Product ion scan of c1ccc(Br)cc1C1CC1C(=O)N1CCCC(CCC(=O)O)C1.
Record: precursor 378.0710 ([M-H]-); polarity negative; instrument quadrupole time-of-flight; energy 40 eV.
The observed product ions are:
78.9186 999
156.1027 510
160.0520 72
191.0396 41
252.0539 42
332.0843 24
378.0712 82
CCS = 194.4
